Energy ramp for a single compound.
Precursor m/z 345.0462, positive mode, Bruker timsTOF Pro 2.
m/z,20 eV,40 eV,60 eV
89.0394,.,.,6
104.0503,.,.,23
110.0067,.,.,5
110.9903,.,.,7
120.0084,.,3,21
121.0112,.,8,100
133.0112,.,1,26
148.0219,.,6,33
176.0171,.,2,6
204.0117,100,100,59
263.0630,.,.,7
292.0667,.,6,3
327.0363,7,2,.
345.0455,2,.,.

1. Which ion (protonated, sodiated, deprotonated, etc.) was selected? [M+H]+
2. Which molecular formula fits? C17H13ClN2O2S
3. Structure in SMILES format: c1ccsc1-c1ccc(C(=O)Nc2ccc(Cl)cc2C)c(=O)[nH]1
